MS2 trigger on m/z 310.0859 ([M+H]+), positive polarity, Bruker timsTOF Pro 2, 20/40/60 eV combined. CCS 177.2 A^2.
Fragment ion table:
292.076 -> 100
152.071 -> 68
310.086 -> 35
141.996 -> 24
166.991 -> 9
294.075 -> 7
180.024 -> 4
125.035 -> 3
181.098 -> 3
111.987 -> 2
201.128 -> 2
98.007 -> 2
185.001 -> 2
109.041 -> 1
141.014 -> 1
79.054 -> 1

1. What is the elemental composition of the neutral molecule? C13H15N3O4S
2. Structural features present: carboxylic acid; amide; thiazole
3. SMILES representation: CC(C)(C)c1cc(C(=O)NCc2nc(C(=O)O)cs2)no1
4. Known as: 2-{[(5-tert-butyl-1,2-oxazol-3-yl)formamido]methyl}-1,3-thiazole-4-carboxylic acid
